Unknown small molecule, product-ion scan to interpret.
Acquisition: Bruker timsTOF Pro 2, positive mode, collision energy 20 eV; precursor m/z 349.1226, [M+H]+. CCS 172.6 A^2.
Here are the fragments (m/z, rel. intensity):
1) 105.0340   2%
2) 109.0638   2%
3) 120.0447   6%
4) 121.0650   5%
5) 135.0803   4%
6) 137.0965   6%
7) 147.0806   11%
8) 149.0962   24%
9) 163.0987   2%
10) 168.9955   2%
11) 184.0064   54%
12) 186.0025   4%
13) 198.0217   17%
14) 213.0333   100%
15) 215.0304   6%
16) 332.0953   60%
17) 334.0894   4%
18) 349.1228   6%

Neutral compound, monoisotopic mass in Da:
348.1144
Parent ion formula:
C17H21N2O4S+
MS2 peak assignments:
332.0953 C17H18NO4S+; 184.0064 C7H6NO3S+; 149.0962 C10H13O+
Assignment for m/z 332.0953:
C17H18NO4S+
Identify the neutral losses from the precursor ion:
H3N (ammonia) to 332.0953
Which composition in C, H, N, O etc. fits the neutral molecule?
C17H20N2O4S
DBE:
9
Substructure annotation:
amide, sulfonamide, benzene ring
Candidate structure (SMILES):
CCOc1ccc(CNS(=O)(=O)c2ccc(C(N)=O)cc2)cc1C
